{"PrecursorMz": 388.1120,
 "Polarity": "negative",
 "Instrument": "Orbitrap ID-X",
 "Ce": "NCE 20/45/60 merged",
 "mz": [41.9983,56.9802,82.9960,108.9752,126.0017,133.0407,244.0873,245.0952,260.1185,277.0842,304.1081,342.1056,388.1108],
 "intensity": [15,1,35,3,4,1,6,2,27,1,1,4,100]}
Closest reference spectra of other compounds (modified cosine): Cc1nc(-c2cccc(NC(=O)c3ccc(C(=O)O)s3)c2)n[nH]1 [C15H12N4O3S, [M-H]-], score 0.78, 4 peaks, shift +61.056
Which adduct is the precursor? [M-H]-
Which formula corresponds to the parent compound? C22H19N3O2S
Determine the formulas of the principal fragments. 342.1056 C21H16N3S-, 260.1185 C17H14N3-, 244.0873 C16H10N3-, 126.0017 C5H4NOS-, 108.9752 C5HOS-, 82.9960 C4H3S-, 41.9983 CNO-
Is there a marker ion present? 41.9983 = cyanate
Which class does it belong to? Benzenoids > Benzene and substituted derivatives > Anilides
Predicted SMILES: CC(C)c1ccc(NC(=O)c2cccs2)c(-c2nc3ccccc3[nH]c2=O)c1
